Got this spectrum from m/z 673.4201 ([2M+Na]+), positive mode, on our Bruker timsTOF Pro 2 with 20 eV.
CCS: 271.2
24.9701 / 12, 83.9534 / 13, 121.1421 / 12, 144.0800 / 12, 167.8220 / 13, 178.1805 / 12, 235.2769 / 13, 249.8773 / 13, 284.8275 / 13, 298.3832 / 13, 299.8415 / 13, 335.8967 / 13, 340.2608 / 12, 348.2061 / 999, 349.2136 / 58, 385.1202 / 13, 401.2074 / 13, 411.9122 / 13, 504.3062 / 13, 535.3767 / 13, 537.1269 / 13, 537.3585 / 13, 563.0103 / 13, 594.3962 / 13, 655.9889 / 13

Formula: C20H27N3O
Name: N-(3-phenylprop-2-yn-1-yl)-[1,4'-bipiperidine]-1'-carboxamide
Smiles: O=C(NCC#Cc1ccccc1)N1CCC(N2CCCCC2)CC1
